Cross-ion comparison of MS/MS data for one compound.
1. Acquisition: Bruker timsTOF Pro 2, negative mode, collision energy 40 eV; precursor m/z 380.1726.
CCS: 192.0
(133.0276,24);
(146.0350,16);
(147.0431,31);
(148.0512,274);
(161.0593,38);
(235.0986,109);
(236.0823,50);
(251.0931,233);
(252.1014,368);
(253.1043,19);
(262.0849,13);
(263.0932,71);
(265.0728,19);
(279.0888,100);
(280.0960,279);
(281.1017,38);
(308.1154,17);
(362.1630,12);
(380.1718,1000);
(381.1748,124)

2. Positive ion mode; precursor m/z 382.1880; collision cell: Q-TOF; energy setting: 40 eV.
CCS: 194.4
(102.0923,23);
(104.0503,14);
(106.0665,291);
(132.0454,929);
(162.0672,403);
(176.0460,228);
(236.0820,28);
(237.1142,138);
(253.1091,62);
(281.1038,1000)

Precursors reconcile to 381.1799 from 380.1726 as [M-H]-; 381.1807 from 382.1880 as [M+H]+.
What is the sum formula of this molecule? C20H23N5O3. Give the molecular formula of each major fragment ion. from the [M-H]- precursor, 279.0888 C15H11N4O2-, 263.0932 C15H11N4O-, 251.0931 C14H11N4O-, 235.0986 C14H11N4-, 148.0512 C7H6N3O-. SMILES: Cn1ncc2c(O)c(C(=O)Nc3ccccc3CN3CCC(O)CC3)cnc21.
